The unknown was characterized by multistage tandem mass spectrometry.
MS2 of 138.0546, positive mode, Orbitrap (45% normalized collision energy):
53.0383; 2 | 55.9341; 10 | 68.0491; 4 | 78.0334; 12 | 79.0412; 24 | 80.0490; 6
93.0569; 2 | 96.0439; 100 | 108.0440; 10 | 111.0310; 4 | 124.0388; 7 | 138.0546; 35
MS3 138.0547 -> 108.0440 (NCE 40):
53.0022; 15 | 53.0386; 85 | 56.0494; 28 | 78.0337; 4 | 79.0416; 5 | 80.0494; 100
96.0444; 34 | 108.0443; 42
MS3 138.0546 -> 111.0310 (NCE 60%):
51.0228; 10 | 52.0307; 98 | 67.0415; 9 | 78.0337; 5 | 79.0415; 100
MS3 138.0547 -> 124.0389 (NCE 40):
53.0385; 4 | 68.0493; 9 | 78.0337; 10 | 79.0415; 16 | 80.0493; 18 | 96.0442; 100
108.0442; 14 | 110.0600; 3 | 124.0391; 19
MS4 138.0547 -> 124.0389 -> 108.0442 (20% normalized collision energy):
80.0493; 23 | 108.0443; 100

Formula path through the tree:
C7H8NO2+ -(CH2O)-> C6H6NO+
C7H8NO2+ -(C2H3)-> C5H5NO2+
C7H8NO2+ -(CH2)-> C6H6NO2+ -(O)-> C6H6NO+
Adduct	[M+H]+
Formula	C7H7NO2
Smiles	COC(=O)c1cccnc1
Name	Methyl nicotinate
